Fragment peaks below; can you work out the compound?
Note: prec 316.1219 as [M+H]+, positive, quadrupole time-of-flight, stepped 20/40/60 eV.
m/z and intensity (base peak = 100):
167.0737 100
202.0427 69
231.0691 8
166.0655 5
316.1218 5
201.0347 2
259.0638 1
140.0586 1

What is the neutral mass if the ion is [M+H]+? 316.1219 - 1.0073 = 315.1146 Da.
Mass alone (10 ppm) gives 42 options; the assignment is C17H18ClN3O, error +2.5 ppm, RDBE 10.
Given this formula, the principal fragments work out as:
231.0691 C13H12ClN2+, loss of C4H7NO
202.0427 C12H9ClN+, loss of C5H10N2O
167.0737 C12H9N+, loss of C5H10ClN2O
166.0655 C12H8N+, loss of C5H11ClN2O
Each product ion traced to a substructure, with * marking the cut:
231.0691 *CNC(c1cccc(Cl)c1)c1ccccn1
202.0427 *C(c1cccc(Cl)c1)c1ccccn1
167.0737 *c1cccc(C(*)c2ccccn2)c1
166.0655 *c1cccc(C(*)c2ccccn2)c1
Hit: 2-{[(3-chlorophenyl)(pyridin-2-yl)methyl]amino}-N-cyclopropylacetamide, C17H18ClN3O, O=C(CNC(c1cccc(Cl)c1)c1ccccn1)NC1CC1
